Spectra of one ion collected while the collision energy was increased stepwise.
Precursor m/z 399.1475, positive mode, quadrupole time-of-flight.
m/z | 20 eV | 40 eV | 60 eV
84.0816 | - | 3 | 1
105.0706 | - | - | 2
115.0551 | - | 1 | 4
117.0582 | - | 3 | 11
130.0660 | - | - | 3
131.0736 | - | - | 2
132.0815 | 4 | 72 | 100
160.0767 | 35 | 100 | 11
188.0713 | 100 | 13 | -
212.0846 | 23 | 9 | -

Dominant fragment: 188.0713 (C11H10NO2+) at low energy, 132.0815 (C9H10N+) at high energy.
adduct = [M+H]+
fragments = 212.0846 C11H15ClNO+, 188.0713 C11H10NO2+, 160.0767 C10H10NO+, 132.0815 C9H10N+, 117.0582 C8H7N+
formula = C22H23ClN2O3
smiles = O=C(CN1C(=O)CCc2ccccc21)N1CCC(Oc2ccccc2Cl)CC1
name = 1-{2-[4-(2-chlorophenoxy)piperidin-1-yl]-2-oxoethyl}-1,2,3,4-tetrahydroquinolin-2-one
